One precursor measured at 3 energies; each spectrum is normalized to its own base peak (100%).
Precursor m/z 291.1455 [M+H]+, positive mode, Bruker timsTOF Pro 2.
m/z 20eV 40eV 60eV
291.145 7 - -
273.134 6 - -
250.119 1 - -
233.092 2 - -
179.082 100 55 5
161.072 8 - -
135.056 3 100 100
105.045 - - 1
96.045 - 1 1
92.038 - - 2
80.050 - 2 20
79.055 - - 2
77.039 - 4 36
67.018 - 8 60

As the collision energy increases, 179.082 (C9H11N2O2+) gives way to 135.056 (C7H7N2O+) as the dominant ion.
- What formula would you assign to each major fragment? 179.082 C9H11N2O2+; 135.056 C7H7N2O+; 80.050 C5H6N+; 67.018 C4H3O+
- What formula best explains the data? C14H18N4O3
- Connectivity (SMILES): c1(C(=O)NCc2cc(C)no2)n[nH]c2c1CC(C)OC2C
